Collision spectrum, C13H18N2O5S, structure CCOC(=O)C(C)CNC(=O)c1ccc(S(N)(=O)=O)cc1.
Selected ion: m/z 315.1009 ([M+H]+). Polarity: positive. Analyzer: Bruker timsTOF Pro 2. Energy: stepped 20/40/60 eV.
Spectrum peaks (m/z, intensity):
strong (>30%): 184.007 [C7H6NO3S+] 269.060 [C11H13N2O4S+]
medium (5-30%): 120.045 [C7H6NO+] 121.030
weak (<5%): 75.024 [C6H3+] 93.034 156.013 [C6H6NO2S+] 213.032 270.058
